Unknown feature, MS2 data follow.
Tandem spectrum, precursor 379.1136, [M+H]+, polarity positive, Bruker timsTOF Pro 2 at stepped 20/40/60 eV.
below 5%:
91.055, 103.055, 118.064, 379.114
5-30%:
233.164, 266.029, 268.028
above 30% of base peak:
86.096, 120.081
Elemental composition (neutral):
C17H23BrN4O
Functional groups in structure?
amide; primary amine; benzene ring; pyrazole; aryl bromide
Write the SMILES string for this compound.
CC(C)CC(N)C(=O)Nc1ccc(CCn2cc(Br)cn2)cc1
